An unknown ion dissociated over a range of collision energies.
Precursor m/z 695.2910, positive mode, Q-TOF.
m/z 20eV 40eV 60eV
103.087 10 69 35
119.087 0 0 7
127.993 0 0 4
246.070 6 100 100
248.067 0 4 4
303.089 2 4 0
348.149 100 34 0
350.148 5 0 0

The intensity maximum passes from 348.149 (C16H22N5O2S+) at low energy to 246.070 (C12H12N3OS+) at high energy.
How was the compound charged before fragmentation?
[2M+H]+
Which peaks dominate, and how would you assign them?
348.149 C16H22N5O2S+, 246.070 C12H12N3OS+, 103.087 C4H11N2O+
What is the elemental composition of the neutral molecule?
C16H21N5O2S
Compound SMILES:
CC(C)(c1ccccc1)c1nnc(NC(=O)NCC(=O)NCC)s1
